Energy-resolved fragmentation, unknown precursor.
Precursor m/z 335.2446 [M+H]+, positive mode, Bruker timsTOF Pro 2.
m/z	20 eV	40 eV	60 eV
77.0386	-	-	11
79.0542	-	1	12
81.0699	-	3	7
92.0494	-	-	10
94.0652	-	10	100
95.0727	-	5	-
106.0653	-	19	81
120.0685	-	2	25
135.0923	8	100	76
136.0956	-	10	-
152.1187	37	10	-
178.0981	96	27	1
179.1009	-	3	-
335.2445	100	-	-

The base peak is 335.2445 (C18H31N4O2+) when the collision energy is low and 94.0652 (C6H8N+) when it is high.
{"fragments": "178.0981 C9H12N3O+; 152.1187 C8H14N3+; 135.0923 C8H11N2+; 120.0685 C7H8N2+; 106.0653 C7H8N+; 94.0652 C6H8N+; 92.0494 C6H6N+; 79.0542 C6H7+", "formula": "C18H30N4O2", "smiles": "CN(C)c1cccc(CNC(=O)NC2CC(OC(C)C)C2(C)C)n1"}
